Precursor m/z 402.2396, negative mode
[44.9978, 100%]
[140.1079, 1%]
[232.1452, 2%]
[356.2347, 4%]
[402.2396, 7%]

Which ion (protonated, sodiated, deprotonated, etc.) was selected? [M+HCOO]-. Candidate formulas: C21H31N3O2 (-0.6 ppm), C13H33ClFN7O (-1.4 ppm), C16H32ClN7 (+1.8 ppm), C14H31N9S (-2.6 ppm), C18H32FN3O3 (-3.8 ppm); 11 CHNOPSFCl formulas within 5 ppm. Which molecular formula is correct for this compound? C21H31N3O2. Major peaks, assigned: 356.2347 C21H30N3O2-. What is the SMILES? O=C(CC1CCCCC1)NC1CCC(C(=O)NCc2ccccn2)CC1. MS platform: Orbitrap ID-X, MSn scans merged into one pseudo-MS2. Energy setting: stepped or merged NCE 15/20/40/60.
